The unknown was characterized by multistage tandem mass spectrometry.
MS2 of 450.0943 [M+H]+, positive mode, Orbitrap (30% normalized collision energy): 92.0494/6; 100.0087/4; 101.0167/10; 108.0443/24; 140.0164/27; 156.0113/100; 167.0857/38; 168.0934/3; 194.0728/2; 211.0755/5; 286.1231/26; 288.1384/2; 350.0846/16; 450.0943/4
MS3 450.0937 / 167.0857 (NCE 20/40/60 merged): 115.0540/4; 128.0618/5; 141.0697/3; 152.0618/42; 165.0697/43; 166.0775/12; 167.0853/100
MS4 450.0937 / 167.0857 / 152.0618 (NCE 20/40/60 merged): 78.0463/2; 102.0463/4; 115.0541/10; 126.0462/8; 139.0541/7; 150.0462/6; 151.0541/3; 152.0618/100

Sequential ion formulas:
C23H20N3O3S2+, minus C10H9N3O3S2 gives C13H11+, minus CH3 gives C12H8+
{"formula": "C23H19N3O3S2", "smiles": "O=C(Nc1ccc(S(=O)(=O)Nc2nccs2)cc1)C(c1ccccc1)c1ccccc1"}
